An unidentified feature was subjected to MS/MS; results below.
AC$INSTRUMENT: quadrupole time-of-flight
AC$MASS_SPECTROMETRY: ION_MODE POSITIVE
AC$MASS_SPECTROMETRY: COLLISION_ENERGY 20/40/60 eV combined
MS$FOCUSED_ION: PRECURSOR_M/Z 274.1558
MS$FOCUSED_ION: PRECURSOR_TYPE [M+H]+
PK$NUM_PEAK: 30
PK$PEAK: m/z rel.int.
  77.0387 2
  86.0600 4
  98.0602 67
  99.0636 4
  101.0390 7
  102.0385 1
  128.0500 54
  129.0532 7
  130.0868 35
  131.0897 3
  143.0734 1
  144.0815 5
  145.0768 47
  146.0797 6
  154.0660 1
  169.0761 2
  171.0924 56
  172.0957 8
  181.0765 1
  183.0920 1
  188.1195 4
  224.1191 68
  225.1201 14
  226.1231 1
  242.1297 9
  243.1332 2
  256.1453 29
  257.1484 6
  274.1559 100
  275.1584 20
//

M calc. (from [M+H]+): 274.1558 - 1.0073 = 273.1485 Da
We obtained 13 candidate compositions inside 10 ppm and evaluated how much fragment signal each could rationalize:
C15H19N3O2 +2.9 ppm, 68%
C8H16FN9O +8.6 ppm, 52%
C12H23N3O2S -9.4 ppm, 24%
The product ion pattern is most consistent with C15H19N3O2 (mass error +2.9 ppm, RDBE 8).
Candidate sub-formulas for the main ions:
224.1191 C14H14N3+, loss of CH6O2
171.0924 C11H11N2+, loss of C4H9NO2
145.0768 C9H9N2+, loss of C6H11NO2
128.0500 C9H6N+, loss of C6H14N2O2
98.0602 C5H8NO+, loss of C10H12N2O
The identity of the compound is COCCC(=O)NCCNc1ccc2ccccc2n1, formula C15H19N3O2.
